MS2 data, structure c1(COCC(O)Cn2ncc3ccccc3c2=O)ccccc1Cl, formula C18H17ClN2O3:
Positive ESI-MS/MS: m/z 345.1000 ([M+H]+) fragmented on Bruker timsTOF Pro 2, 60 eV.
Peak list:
Peak m/z | 77.039 | 89.039 | 90.046 | 99.000 | 104.050 | 118.042 | 125.016 | 132.045 | 147.056 | 159.056
Height | 2 | 24 | 10 | 11 | 6 | 2 | 100 | 9 | 9 | 8
ann | C6H5+ | C7H5+ | C7H6+ | - | - | - | C7H6Cl+ | - | C8H7N2O+ | C9H7N2O+
